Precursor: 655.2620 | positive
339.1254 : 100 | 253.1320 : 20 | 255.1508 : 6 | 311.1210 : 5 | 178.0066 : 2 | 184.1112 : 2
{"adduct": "[2M+Na]+", "neutral_mass": "316.1358", "formula": "C16H20N4OS", "fragments": "339.1254 C16H20N4NaOS+, 253.1320 C14H18N2NaO+", "smiles": "Cc1cc(C)c2c(c1)CN(C(=O)NC(C)c1csnn1)CC2", "instrument": "Bruker timsTOF Pro 2", "collision_energy": "40 eV", "ccs": "247.7"}
